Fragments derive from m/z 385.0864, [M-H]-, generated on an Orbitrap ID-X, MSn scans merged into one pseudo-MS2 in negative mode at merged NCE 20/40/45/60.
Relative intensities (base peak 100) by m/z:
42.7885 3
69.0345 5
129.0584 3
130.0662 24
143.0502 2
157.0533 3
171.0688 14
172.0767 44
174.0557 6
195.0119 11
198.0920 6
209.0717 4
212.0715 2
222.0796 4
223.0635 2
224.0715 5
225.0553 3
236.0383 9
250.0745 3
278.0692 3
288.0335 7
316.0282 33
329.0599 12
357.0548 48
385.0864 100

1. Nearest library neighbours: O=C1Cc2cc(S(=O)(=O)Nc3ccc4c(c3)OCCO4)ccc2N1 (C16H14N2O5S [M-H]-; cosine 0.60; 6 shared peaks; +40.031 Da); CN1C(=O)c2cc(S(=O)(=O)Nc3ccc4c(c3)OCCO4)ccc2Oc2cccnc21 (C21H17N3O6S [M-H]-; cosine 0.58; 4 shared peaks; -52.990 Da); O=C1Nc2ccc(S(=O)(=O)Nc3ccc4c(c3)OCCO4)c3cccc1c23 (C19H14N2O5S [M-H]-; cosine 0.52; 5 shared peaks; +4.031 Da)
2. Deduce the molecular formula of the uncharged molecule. C19H18N2O5S
3. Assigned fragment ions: 357.0548 C17H13N2O5S-; 329.0599 C16H13N2O4S-; 236.0383 C11H10NO3S-; 172.0767 C11H10NO-; 130.0662 C9H8N-
4. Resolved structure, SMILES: o1nc(C)c(-c2ccc(S(=O)(=O)Nc3ccc4c(c3)OCCO4)cc2)c1C
5. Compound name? N-(2,3-DIHYDRO-1,4-BENZODIOXIN-6-YL)-4-(3,5-DIMETHYL-1,2-OXAZOL-4-YL)BENZENE-1-SULFONAMIDE
